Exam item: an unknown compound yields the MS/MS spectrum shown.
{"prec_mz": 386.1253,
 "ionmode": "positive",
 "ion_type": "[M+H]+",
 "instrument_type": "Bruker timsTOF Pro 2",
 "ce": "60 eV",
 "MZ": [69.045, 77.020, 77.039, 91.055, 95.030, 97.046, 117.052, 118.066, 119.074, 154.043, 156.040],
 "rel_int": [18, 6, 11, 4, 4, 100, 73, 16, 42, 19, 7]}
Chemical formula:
C18H19ClF3N3O
Candidate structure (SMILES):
O=C(NCC(c1ccc(Cl)cc1)n1ccnc1)C1CCCC1C(F)(F)F
